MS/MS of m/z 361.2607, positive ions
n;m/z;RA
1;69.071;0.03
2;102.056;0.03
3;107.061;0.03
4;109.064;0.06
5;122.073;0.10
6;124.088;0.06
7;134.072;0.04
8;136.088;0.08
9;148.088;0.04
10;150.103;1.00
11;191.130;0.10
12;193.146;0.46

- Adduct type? [M+H]+
- What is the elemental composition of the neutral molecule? C20H32N4O2
- What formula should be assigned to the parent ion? C20H33N4O2+
- Fragment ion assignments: 193.146 C10H17N4+, 191.130 C10H15N4+, 150.103 C8H12N3+, 136.088 C7H10N3+, 134.072 C7H8N3+, 124.088 C6H10N3+, 122.073 C6H8N3+, 109.064 C7H9O+
- Proposed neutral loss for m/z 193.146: C10H16O2
- Give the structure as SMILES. CCC1CCCCC1OCC(=O)N1CCN(c2cc(C3CC3)n[nH]2)CC1
- Identified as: 1-[4-(3-cyclopropyl-1H-pyrazol-5-yl)piperazin-1-yl]-2-[(2-ethylcyclohexyl)oxy]ethan-1-one
- MS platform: Bruker timsTOF Pro 2
- CE: 60 eV
- CCS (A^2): 187.8
